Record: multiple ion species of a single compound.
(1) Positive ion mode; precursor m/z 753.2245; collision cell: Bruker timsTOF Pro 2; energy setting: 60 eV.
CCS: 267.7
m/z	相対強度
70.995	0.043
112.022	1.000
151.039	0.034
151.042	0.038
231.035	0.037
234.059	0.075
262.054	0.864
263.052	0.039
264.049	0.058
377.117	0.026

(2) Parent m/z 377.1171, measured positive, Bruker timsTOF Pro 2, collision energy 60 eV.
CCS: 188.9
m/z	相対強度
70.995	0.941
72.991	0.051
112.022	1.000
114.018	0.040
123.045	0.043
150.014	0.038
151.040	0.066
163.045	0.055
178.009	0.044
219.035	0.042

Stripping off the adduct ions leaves 376.1086 from 753.2245 as [2M+H]+, 376.1098 from 377.1171 as [M+H]+.
Formula	C18H20N2O5S
Fragments	from the [M+H]+ precursor, 151.040 C8H7O3+; 123.045 C7H7O2+; 114.018 C4H4NO3+; 112.022 C5H6NS+
Smiles	COc1cc(C(=O)N2CCCC2C(=O)O)ccc1OCc1csc(C)n1
